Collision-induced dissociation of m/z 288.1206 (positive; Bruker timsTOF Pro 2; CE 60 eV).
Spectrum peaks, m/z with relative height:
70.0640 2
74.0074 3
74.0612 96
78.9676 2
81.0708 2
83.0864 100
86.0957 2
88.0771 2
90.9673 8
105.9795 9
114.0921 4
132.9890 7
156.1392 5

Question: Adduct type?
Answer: [M+H]+
Question: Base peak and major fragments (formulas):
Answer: 132.9890 C3H5N2S2+; 83.0864 C6H11+; 74.0612 C3H8NO+
Question: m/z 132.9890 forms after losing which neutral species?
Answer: C9H17NO
Question: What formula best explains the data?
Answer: C12H21N3OS2
Question: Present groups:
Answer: alcohol; tertiary amine; thioether
Question: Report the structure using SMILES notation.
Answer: C1(N(CCO)Cc2nnc(SC)s2)CCCCC1
